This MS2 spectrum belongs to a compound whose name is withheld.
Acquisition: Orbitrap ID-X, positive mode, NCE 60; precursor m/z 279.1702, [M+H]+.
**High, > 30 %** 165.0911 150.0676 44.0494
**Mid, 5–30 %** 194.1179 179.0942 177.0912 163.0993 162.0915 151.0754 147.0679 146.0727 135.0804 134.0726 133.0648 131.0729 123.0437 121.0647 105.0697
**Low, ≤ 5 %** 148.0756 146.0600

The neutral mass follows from [M+H]+ as 279.1702 - 1.0073 = 278.1629 Da.
The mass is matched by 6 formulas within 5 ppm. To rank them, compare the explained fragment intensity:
C15H22N2O3 -0.4 ppm, 100%
C9H23N6O2P +3.3 ppm, 66%
C10H23ClN6O +2.6 ppm, 56%
In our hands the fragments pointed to C15H22N2O3: -0.4 ppm, RDBE 6.
Observed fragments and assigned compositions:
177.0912 C11H13O2+, loss of C4H10N2O
165.0911 C10H13O2+, loss of C5H10N2O
162.0915 C10H12NO+, loss of C5H11NO2
150.0676 C9H10O2+, loss of C6H13N2O
147.0679 C9H9NO+, loss of C6H14NO2
146.0727 C10H10O+, loss of C5H13N2O2
133.0648 C9H9O+, loss of C6H14N2O2
105.0697 C8H9+, loss of C7H14N2O3
44.0494 C2H6N+, loss of C13H17NO3
Fragment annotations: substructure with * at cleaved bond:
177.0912 *CCc1cc(OC)c(OC)cc1C*
Structure: CNCCC(=O)N1CCc2cc(OC)c(OC)cc2C1 (C15H22N2O3).
